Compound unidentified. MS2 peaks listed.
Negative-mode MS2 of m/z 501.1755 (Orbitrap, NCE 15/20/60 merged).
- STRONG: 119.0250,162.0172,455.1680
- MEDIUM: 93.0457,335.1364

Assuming [M+HCOO]-, subtracting the adduct gives 501.1755 - 44.9982 = 456.1773 Da for the neutral.
For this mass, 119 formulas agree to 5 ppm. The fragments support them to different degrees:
C24H23F3N4O2 0.0 ppm, 100%
C19H29N4O7P -0.2 ppm, 100%
C22H20N10O2 +0.5 ppm, 100%
C20H29ClN4O6 -0.6 ppm, 100%
C14H21F5N10O2 +0.8 ppm, 100%
The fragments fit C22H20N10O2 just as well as C24H23F3N4O2, but the true formula is C24H23F3N4O2 (0.0 ppm, RDBE 14).
With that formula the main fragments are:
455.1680 C24H22F3N4O2-, loss of formic acid from the adduct (CH2O2)
162.0172 C6H3F3NO-, loss of C19H21N3O3
119.0250 C6H3N2O-, loss of C19H21F3N2O3
93.0457 C5H5N2-, loss of C20H19F3N2O4
Possible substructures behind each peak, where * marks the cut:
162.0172 *Oc1ccc(C(F)(F)F)cn1
119.0250 *C(=O)Nc1cccnc1
93.0457 *Nc1cccnc1
Pretty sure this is O=C(Nc1cccnc1)N1CCC(Cc2cccc(Oc3ccc(C(F)(F)F)cn3)c2)CC1 - formula checks out as C24H23F3N4O2.
What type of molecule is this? Organoheterocyclic compounds > Piperidines > Benzylpiperidines
